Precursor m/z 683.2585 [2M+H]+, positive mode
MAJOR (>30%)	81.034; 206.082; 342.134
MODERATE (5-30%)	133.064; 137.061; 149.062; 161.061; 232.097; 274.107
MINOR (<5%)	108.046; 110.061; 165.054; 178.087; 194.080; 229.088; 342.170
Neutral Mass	341.1263
Formula	C19H19NO5
Fragments	342.134 C19H20NO5+; 206.082 C11H12NO3+; 81.034 C5H5O+
Smiles	c1ccc(CN(Cc2ccco2)C(=O)COc2ccc(OC)cc2)o1
Instrument	Bruker timsTOF Pro 2
Collision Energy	40 eV
Ccs	255.3
